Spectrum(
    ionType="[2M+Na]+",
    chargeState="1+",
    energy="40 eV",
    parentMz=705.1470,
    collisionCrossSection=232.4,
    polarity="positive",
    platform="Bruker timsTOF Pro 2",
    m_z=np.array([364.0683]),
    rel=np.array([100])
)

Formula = C15H11F4N3O2
